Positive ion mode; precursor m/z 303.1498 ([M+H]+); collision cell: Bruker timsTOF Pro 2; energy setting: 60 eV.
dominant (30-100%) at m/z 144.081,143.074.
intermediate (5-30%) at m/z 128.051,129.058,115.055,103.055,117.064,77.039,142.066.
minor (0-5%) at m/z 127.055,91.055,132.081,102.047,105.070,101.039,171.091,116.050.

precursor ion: C20H19N2O+
fragments: 144.081 C10H10N+; 143.074 C10H9N+; 129.058 C9H7N+; 128.051 C9H6N+; 115.055 C9H7+
formula: C20H18N2O
smiles: Cc1cc(C(=O)N2CCc3ccccc3C2)c2ccccc2n1
